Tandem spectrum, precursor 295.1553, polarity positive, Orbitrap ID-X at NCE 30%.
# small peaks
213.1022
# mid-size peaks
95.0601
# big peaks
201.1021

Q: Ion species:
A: [M+H]+
Q: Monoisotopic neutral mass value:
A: 294.1481
Q: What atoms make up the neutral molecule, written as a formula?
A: C17H18N4O
Q: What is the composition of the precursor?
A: C17H19N4O+
Q: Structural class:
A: Organoheterocyclic compounds > Indoles and derivatives > N-alkylindoles
Q: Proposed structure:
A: Cn1c2c(c3ccccc31)C(=O)N(Cc1nc[nH]c1C)CC2
Q: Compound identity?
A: alosetron
